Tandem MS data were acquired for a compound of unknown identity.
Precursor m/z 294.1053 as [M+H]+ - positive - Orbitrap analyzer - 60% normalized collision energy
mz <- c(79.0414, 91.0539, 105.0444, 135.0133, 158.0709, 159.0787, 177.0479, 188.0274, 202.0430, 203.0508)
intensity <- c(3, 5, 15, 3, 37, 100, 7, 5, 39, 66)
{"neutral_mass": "293.0987", "precursor_ion": "C17H16N3S+", "neutral_losses": "C7H8 (toluene) to 202.0430", "diagnostic_ions": "91.0539 = benzyl/tropylium", "formula": "C17H15N3S", "rdbe": "12", "smiles": "c1c(C)nc(-c2cccnc2)nc1SCc1ccccc1"}
